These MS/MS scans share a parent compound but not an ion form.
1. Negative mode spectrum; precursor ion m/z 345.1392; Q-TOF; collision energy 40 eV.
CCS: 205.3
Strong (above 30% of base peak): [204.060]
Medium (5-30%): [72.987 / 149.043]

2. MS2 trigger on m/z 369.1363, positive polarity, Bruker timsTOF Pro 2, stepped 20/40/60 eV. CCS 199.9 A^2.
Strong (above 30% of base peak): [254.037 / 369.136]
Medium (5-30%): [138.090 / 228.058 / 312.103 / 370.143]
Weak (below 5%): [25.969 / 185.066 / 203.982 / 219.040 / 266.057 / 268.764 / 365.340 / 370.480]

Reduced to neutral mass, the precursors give 346.1465 from 345.1392 as [M-H]-; 346.1471 from 369.1363 as [M+Na]+.
1. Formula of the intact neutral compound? C17H22N4O2S
2. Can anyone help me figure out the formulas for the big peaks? from the [M-H]- precursor, 204.060 C10H10N3S-
3. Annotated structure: Cc1cc(C)cc(-c2nnc(NC(=O)NCC3CCC(O)C3)s2)c1
